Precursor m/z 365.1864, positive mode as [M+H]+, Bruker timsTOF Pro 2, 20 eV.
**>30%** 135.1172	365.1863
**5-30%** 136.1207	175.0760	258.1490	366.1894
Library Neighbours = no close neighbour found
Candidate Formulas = C15H29F4O3P (+0.2 ppm), C22H24N2O3 (+1.2 ppm), C12H22F2N8O3 (+2.3 ppm), C19H28N2O3S (-8.1 ppm), C10H21F5N8O (+9.0 ppm); 62 CHNOPSFCl formulas within 10 ppm
Formula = C22H24N2O3
Fragments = 175.0760 C11H11O2+; 135.1172 C10H15+
Smiles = O=C(COC(=O)c1ccc2ccccc2n1)NC12CC3CC(CC(C3)C1)C2
